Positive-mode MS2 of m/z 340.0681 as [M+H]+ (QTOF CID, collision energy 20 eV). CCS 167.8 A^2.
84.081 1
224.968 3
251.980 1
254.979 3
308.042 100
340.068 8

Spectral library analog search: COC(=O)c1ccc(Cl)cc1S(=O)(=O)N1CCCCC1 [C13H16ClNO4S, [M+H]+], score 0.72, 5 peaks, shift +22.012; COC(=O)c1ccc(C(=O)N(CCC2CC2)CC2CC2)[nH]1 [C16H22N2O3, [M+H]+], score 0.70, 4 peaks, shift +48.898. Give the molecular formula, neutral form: C15H17NO4S2. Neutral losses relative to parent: CH4O (methanol) to 308.042; C5H11N (piperidine) to 254.979. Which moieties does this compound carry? ester, methoxy, sulfonamide, benzene ring, piperidine, thiophene. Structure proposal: c1cccc2sc(C(=O)OC)c(S(=O)(=O)N3CCCCC3)c12.
